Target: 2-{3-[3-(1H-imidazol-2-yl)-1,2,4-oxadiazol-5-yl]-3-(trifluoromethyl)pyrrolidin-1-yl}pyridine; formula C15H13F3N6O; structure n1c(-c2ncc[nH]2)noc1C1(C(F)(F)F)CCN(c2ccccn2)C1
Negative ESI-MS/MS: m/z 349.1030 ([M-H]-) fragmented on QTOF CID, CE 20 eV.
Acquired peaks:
106.0278 4
107.0356 2 C4H3N4-
108.0187 3
203.0369 15 C9H4FN4O-
223.0434 100 C9H5F2N4O-
224.0409 5 C8H4F2N5O-
243.0496 72 C9H6F3N4O-
289.0830 5 C15H9N6O-
309.0909 9 C15H10FN6O-
349.1019 61 C15H12F3N6O-
CCS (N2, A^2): 184.1
